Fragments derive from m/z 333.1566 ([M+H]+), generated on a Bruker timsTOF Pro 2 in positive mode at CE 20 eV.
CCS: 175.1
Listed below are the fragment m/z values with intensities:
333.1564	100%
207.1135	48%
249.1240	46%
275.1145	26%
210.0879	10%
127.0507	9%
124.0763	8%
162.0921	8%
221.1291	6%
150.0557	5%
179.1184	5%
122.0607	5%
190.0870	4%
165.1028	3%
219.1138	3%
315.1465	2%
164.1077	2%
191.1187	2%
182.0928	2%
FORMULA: C16H20N4O4
GROUPS: amide; morpholine
SMILES: Cc1noc(C2CN(C(=O)c3noc4c3CCCC4)CC(C)O2)n1
NAME: 3-[(2R,6R)-2-methyl-6-(3-methyl-1,2,4-oxadiazol-5-yl)morpholine-4-carbonyl]-4,5,6,7-tetrahydro-1,2-benzoxazole
